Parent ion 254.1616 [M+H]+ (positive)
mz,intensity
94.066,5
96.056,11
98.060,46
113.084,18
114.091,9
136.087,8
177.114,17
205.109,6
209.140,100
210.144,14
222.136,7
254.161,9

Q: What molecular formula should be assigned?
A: C11H19N5O2
Q: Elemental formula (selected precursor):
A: C11H20N5O2+
Q: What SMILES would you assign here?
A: COCC1(C(N)=O)CCCN1Cc1nc(C)n[nH]1
Q: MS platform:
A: Bruker timsTOF Pro 2
Q: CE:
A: 20/40/60 eV combined
Q: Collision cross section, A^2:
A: 156.1
